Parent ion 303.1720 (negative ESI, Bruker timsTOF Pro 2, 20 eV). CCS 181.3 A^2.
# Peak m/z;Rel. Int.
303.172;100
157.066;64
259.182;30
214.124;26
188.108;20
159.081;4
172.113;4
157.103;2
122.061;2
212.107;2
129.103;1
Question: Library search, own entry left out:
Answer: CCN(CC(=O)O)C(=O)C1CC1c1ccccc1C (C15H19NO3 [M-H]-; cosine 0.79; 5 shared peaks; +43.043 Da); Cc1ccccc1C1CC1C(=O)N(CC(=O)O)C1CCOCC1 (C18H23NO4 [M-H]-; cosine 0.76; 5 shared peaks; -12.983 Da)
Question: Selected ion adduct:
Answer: [M-H]-
Question: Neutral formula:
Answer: C17H24N2O3
Question: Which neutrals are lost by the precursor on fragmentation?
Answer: CO2 (carbon dioxide) to 259.182
Question: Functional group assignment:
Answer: carboxylic acid; amide; tertiary amine; benzene ring
Question: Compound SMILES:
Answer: Cc1ccccc1C1CC1C(=O)N(CCN(C)C)CC(=O)O
Question: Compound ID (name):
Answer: 2-{N-[2-(dimethylamino)ethyl]-1-[2-(2-methylphenyl)cyclopropyl]formamido}acetic acid
